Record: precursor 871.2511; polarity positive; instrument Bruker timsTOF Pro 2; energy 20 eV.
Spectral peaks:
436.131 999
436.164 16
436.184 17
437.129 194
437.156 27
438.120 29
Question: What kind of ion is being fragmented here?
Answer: [2M+H]+
Question: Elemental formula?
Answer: C20H23Cl2N5O2
Question: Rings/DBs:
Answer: 11
